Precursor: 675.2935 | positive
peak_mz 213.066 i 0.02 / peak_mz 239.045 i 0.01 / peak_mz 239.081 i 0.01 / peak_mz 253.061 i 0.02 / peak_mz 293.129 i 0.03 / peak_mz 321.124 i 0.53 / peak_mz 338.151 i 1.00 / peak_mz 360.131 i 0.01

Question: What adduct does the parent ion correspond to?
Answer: [2M+H]+
Question: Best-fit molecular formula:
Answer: C19H19N3O3
Question: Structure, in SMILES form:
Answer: NC(=O)c1cccc(Oc2ccc(NC(=O)C3CC3C3CC3)cn2)c1
Question: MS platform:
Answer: Bruker timsTOF Pro 2
Question: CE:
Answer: 20/40/60 eV combined
Question: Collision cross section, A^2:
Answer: 258.3
